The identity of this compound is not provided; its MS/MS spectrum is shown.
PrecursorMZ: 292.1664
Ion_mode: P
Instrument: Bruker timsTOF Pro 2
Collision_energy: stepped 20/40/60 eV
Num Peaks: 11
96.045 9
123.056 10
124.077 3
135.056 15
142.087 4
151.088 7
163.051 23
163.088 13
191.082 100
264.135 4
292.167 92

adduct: [M+H]+
formula: C15H21N3O3
groups: amide, pyrimidine
smiles: O=C(Cn1cnc(C2CCC2)cc1=O)NCC1CCCO1
